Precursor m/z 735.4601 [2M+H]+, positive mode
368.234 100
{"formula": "C22H29N3O2", "instrument": "Bruker timsTOF Pro 2", "collision_energy": "20 eV", "ccs": "270.4"}
